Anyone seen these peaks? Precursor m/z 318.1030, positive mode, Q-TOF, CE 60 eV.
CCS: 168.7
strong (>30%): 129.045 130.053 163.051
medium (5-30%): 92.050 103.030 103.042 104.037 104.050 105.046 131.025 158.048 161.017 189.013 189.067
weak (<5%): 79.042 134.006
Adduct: [M+H]+
Candidate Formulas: C12H22Cl2FNO3 (-1.1 ppm), C14H15N5O2S (+3.4 ppm), C17H17FNO2P (-7.5 ppm), C12H25Cl2NO2S (-8.1 ppm), C15H16N3O3P (+8.8 ppm); 55 CHNOPSFCl formulas within 10 ppm
Formula: C14H15N5O2S
Precursor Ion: C14H16N5O2S+
Name: methyl 2-{[(5-ethyl-4H-1,2,4-triazol-3-yl)sulfanyl]methyl}imidazo[1,2-a]pyridine-8-carboxylate
Smiles: CCc1nnc(SCc2cn3cccc(C(=O)OC)c3n2)[nH]1
